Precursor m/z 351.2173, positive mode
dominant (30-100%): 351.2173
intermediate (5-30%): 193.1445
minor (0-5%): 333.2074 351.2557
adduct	[M+H]+
neutral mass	350.2107
formula	C21H26N4O
smiles	O=C(Cc1ccc2c(c1)CCC2)N1CCC(c2nnc3n2CCC3)CC1
instrument	Orbitrap ID-X
collision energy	20% (normalized)
